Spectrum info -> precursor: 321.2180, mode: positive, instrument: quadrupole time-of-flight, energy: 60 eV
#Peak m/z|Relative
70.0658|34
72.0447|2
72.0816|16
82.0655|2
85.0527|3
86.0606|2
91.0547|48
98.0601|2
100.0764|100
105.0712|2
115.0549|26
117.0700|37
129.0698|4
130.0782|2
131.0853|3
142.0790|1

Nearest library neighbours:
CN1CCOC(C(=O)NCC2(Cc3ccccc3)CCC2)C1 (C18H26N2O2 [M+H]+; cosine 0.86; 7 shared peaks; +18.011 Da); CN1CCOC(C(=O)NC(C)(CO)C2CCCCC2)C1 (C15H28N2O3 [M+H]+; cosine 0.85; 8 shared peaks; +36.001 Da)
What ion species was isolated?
[M+H]+
What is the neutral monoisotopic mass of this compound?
320.2100
Possible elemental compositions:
C18H28N2O3 (+2.3 ppm), C12H29N6O2P (+5.5 ppm), C18H31ClF2 (+7.8 ppm), C15H32N2O3S (-8.2 ppm), C16H27F3N2O (+9.9 ppm); 15 CHNOPSFCl formulas within 10 ppm
Molecular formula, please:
C18H28N2O3
Identify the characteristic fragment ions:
100.0764 = methylene-morpholinium, 91.0547 = benzyl/tropylium
What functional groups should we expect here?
amide; alcohol; tertiary amine; benzene ring; morpholine
Propose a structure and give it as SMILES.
CC(O)C(C)(CNC(=O)C1CN(C)CCO1)Cc1ccccc1
